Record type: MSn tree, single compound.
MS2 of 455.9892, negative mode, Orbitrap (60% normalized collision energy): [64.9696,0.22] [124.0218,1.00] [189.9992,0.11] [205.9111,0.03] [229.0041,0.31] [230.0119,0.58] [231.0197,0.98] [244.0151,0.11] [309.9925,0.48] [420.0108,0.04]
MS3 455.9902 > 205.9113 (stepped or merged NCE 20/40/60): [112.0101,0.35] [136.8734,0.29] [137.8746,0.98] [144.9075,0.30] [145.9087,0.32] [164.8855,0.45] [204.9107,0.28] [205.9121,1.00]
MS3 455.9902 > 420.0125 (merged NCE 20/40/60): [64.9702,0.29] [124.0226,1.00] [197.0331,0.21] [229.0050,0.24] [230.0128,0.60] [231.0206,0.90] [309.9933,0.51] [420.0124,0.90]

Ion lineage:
C15H14ClF3N3O2S3- -(ClH)-> C15H13F3N3O2S3-
{"adduct": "[M+Cl]-", "formula": "C15H14F3N3O2S3", "smiles": "Cc1sc(-c2cc(C(F)(F)F)[nH]n2)cc1S(=O)(=O)NCCc1cccs1", "name": "2-METHYL-N-[2-(THIOPHEN-2-YL)ETHYL]-5-[5-(TRIFLUOROMETHYL)-1H-PYRAZOL-3-YL]THIOPHENE-3-SULFONAMIDE"}
